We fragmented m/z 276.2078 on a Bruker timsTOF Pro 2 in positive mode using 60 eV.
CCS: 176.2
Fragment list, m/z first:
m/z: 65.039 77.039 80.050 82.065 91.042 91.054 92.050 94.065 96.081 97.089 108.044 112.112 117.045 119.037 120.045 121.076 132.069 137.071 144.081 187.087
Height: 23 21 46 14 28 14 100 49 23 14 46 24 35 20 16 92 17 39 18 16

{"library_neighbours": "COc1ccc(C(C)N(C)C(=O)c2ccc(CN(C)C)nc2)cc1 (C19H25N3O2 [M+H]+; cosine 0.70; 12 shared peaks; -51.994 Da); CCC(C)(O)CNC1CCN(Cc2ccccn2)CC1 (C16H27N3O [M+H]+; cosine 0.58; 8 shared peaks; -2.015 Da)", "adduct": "[M+H]+", "neutral_mass": "275.1998", "formula": "C16H25N3O", "fragments": "121.076 C7H9N2+; 94.065 C6H8N+; 92.050 C6H6N+", "groups": "amide, tertiary amine, pyridine", "smiles": "CC(N(C)C(=O)c1ccc(CN(C)C)nc1)C1(C)CC1"}
